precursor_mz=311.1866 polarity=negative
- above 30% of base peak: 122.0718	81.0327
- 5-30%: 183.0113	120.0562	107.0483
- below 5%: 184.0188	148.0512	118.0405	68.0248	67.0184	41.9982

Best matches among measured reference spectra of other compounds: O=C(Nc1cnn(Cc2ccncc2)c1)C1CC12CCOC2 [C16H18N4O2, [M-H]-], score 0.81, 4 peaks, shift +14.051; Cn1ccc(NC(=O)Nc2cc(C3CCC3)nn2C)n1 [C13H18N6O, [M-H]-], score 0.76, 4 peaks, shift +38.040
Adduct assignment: [M-H]-
Formula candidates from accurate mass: C11H21FN10 (+1.3 ppm), C15H30F2O2S (+1.3 ppm), C10H28N6O3S (-1.5 ppm), C18H32S2 (-2.1 ppm), C18H24N4O (-3.6 ppm); 12 CHNOPSFCl formulas within 5 ppm
Candidate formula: C18H24N4O
Assign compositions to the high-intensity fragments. 148.0512 C7H6N3O-, 122.0718 C6H8N3-, 120.0562 C6H6N3-, 107.0483 C5H5N3-, 81.0327 C3H3N3-, 68.0248 C2H2N3-, 67.0184 C4H3O-
Which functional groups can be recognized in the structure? amide; benzene ring
Resolved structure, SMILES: c1cccc(C(CC(C)C)NC(=O)C2CCn3ncnc3C2)c1
Instrument: Orbitrap ID-X
Energy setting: NCE 60%
